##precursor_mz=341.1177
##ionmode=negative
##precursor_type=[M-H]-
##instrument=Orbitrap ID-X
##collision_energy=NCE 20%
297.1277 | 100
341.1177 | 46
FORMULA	C15H22N2O5S
PRECURSOR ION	C15H21N2O5S-
GROUPS	carboxylic acid, methoxy, tertiary amine, sulfonamide, benzene ring
SMILES	c1(OC)ccc(S(=O)(=O)N2CCCN(CC(=O)O)CC2)cc1C
